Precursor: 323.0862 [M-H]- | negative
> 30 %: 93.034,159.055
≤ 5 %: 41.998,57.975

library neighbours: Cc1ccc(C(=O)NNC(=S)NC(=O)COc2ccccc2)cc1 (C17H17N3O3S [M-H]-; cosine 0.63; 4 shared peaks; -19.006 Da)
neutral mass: 324.0932
formula: C18H16N2O2S
smiles: Cc1ccc(C(=O)Nc2nc(COc3ccccc3)cs2)cc1
instrument: Orbitrap ID-X
collision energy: NCE 60%
